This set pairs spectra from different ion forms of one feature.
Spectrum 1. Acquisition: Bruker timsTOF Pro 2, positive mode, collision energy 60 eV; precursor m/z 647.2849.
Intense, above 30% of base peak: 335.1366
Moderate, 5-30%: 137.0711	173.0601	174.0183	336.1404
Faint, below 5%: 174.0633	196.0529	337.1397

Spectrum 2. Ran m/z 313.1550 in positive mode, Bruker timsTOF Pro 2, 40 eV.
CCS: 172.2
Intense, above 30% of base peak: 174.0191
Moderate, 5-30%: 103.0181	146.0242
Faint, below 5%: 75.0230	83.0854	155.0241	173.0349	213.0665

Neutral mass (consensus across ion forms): 312.1478 from 647.2849 as [2M+Na]+; 312.1477 from 313.1550 as [M+H]+
Predicted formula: C18H20N2O3. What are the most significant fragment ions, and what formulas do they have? from the [2M+Na]+ precursor, 335.1366 C18H20N2NaO3+, 174.0183 C9H4NO3+. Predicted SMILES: O=C1NC(=O)c2c1cccc2C(=O)N(C1CCCCC1)C1CC1.
